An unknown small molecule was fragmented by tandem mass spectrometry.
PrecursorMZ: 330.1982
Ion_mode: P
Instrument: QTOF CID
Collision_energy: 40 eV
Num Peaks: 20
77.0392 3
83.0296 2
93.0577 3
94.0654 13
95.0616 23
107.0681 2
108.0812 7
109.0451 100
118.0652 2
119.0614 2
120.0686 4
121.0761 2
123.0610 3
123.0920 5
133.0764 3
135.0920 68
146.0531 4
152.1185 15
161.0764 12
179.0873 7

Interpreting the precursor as [M+H]+ gives M = 330.1982 - 1.0073, i.e. 329.1909 Da.
Note: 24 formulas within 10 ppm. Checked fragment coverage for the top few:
C16H25F2N3O2 -1.7 ppm, 94%
C19H24FN3O +1.8 ppm, 99%
C17H29FNO2P -3.3 ppm, 51%
C12H21F2N9 +6.5 ppm, 88%
C16H28FN3OS -8.5 ppm, 93%
Formula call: C19H24FN3O | +1.8 ppm | RDBE 9
Which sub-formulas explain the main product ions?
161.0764 C11H10F+, loss of C8H15N3O
152.1185 C8H14N3+, loss of C11H11FO
135.0920 C8H11N2+, loss of C11H14FNO
109.0451 C7H6F+, loss of C12H19N3O; fluorobenzyl
94.0654 C6H8N+, loss of C13H17FN2O
Which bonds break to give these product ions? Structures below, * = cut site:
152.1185 *N1CC(Cc2cnn(C)c2)C1
135.0920 *CC(C*)Cc1cnn(C)c1
109.0451 *Cc1cccc(F)c1
Taken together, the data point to CC(CC(=O)N1CC(Cc2cnn(C)c2)C1)Cc1cccc(F)c1 (C19H24FN3O).
